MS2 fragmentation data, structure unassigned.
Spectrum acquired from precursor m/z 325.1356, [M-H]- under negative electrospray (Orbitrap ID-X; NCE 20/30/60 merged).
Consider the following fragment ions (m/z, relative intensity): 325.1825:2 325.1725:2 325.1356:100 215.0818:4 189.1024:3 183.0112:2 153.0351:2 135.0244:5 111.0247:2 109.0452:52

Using [M-H]-, the arithmetic 325.1356 + 1.0073 gives 326.1429 Da for M.
Formula: C19H19FN2O2, -0.6 ppm, RDBE 11 (one of 23 candidates at 5 ppm).
Given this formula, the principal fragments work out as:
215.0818 C12H11N2O2-, loss of C7H7F
109.0452 C7H6F-, loss of C12H12N2O2
Likely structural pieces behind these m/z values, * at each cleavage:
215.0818 *C(=O)Nc1ccc(C)c(N2CCCC2=O)c1
109.0452 *Cc1ccc(F)cc1
This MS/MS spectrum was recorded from c1cc(C)c(N2CCCC2=O)cc1NC(=O)Cc1ccc(F)cc1, which has the formula C19H19FN2O2.
